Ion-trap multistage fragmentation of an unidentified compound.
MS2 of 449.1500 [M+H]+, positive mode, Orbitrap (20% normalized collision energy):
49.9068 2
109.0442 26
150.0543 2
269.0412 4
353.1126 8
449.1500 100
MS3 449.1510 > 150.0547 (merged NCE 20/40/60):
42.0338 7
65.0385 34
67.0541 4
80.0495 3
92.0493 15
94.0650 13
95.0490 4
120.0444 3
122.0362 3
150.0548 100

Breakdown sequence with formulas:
C25H22FN2O5+ -(C17H14FNO3)-> C8H8NO2+
1. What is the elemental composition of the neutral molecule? C25H21FN2O5
2. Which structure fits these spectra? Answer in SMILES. O=C(COc1cccc2c1CCN(Cc1ccc(F)cc1)C2=O)Nc1ccc2c(c1)OCO2
